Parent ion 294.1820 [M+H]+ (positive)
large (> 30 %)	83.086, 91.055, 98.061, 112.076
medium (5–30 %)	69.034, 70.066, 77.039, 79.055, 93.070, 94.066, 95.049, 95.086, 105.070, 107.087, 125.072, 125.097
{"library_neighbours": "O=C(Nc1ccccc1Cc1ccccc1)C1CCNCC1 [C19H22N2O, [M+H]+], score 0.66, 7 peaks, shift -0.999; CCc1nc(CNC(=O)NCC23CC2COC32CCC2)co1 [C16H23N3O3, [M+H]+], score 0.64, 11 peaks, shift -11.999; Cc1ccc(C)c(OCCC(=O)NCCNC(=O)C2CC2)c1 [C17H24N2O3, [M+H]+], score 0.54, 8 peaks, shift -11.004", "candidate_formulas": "C15H23N3O3 (+2.7 ppm), C8H20FN9O2 (+7.9 ppm), C12H27N3O3S (-8.8 ppm); 14 CHNOPSFCl formulas within 10 ppm", "formula": "C15H23N3O3", "smiles": "C(C(C)C)C1(C)CC(=O)N(Cc2noc(C(C)C)n2)C1=O", "instrument": "Bruker timsTOF Pro 2", "collision_energy": "60 eV", "ccs": "169.3"}
